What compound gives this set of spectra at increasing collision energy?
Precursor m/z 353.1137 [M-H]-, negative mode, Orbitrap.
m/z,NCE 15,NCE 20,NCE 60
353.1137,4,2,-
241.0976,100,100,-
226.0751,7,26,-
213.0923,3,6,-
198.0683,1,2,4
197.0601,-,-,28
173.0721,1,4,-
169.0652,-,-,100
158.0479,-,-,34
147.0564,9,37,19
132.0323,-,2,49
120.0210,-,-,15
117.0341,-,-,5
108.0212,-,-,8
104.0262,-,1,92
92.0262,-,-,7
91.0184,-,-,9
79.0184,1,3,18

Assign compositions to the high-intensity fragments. 241.0976 C14H13N2O2-; 226.0751 C13H10N2O2-; 197.0601 C13H9O2-; 158.0479 C9H6N2O-; 147.0564 C8H7N2O-; 132.0323 C7H4N2O-; 120.0210 C7H4O2-; 104.0262 C7H4O-
Which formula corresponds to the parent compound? C19H18N2O5
Suggested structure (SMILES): COc1ccc(C2=NN(C(=O)C3CC3C(=O)O)C(c3ccco3)C2)cc1
